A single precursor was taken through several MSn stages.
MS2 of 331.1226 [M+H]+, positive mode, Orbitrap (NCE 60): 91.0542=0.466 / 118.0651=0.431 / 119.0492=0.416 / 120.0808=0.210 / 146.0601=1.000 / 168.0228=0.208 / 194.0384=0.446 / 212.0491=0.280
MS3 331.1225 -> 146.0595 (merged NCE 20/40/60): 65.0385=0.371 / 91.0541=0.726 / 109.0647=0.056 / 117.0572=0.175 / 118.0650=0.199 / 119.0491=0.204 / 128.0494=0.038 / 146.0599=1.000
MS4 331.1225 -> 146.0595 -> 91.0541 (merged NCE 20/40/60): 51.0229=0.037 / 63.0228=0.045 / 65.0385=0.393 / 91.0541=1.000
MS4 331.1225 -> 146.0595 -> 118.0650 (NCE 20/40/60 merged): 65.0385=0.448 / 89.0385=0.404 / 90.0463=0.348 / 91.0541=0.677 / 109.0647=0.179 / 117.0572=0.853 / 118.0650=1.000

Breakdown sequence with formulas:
C16H19N4O2S+ -(C7H11N3OS)-> C9H8NO+ -(C2HNO)-> C7H7+
C16H19N4O2S+ -(C7H11N3OS)-> C9H8NO+ -(CO)-> C8H8N+
Q: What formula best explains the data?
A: C16H18N4O2S
Q: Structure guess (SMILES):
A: O=C(Nc1nnc(C2CCOCC2)s1)N1Cc2ccccc2C1
